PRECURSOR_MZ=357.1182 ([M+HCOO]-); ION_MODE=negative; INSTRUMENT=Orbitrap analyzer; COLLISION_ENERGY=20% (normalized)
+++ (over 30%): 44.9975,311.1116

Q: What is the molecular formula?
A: C14H15F3N4O
Q: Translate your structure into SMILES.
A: Cc1c(C(=O)NC(C)c2ccc(C(F)(F)F)nc2)cnn1C
